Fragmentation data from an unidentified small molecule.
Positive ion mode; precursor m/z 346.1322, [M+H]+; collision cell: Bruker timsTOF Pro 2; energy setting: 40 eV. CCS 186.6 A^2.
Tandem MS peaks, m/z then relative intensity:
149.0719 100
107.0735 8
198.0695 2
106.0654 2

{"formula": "C18H20ClN3O2", "smiles": "Cc1ccc(CNC(=O)N2CCOC(c3ccccc3Cl)C2)cn1"}
